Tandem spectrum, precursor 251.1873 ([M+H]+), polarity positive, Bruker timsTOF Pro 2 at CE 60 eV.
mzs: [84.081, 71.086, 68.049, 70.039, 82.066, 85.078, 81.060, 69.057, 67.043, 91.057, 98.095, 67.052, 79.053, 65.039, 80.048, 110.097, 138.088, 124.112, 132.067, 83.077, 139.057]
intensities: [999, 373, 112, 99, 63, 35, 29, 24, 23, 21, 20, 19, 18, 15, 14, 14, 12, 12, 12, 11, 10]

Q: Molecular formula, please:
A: C13H22N4O
Q: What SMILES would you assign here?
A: CCC(C)(C)C(=O)N1CCCC(n2cncn2)C1
